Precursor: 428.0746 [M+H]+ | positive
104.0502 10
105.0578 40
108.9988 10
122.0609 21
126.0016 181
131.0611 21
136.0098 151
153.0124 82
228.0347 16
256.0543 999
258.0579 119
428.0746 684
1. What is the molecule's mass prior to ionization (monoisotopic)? 427.0660
2. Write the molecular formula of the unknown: C20H17N3O4S2
3. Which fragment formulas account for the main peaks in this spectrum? 256.0543 C13H10N3OS+, 153.0124 C6H5N2OS+, 136.0098 C6H4N2S+, 105.0578 C7H7N+
4. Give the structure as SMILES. COc1ccc(S(=O)(=O)N(C)c2ccc(Oc3ncnc4ccsc34)cc2)cc1
5. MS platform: Bruker timsTOF Pro 2
6. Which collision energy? stepped 20/40/60 eV
7. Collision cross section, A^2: 203.8
